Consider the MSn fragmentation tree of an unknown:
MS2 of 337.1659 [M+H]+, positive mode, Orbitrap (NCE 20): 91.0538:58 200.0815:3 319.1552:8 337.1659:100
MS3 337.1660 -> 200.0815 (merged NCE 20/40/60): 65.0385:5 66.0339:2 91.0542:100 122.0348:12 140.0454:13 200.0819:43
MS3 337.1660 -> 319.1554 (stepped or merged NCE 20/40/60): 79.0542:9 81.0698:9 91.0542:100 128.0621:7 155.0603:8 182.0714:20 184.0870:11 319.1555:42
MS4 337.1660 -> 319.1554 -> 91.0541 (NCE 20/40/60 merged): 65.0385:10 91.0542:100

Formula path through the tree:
C19H21N4O2+ -(C8H11NO)-> C11H10N3O+
C19H21N4O2+ -(H2O)-> C19H19N4O+ -(C12H12N4O)-> C7H7+
Formula: C19H20N4O2
Smiles: O=C(Nc1ccn(Cc2ccccc2)n1)c1noc2c1CCCCC2
